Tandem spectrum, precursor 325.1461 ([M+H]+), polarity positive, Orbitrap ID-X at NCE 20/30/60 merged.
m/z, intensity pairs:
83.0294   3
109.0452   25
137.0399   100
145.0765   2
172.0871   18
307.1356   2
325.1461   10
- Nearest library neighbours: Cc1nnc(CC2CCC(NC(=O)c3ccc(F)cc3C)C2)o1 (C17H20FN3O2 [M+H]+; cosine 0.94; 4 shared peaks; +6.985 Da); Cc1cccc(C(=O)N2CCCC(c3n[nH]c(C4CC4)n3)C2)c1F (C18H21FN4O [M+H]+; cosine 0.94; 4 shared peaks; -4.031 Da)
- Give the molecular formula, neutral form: C18H17FN4O
- Which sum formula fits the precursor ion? C18H18FN4O+
- Anything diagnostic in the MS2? 109.0452 = fluorobenzyl
- Structure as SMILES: Cc1cccc(C(=O)NCCc2cnn(-c3ccccc3)n2)c1F
